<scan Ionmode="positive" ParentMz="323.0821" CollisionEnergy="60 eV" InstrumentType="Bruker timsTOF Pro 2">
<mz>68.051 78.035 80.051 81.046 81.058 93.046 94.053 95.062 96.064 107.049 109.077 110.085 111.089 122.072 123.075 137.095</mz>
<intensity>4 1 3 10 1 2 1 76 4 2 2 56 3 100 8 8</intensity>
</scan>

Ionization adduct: [M+H]+. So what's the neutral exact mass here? 322.0736. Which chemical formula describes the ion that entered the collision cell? C13H15N4O4S+. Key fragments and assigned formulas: 122.072 C6H8N3+; 95.062 C5H7N2+; 80.051 C5H6N+. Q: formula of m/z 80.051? C5H6N+. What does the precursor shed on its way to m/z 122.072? C7H7NO4S. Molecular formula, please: C13H14N4O4S. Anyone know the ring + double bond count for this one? 9. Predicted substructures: aniline nitrogen; nitro; sulfonamide; benzene ring; pyridine. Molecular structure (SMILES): CN(C)c1ccc(NS(=O)(=O)c2ccc([N+](=O)[O-])cc2)cn1.
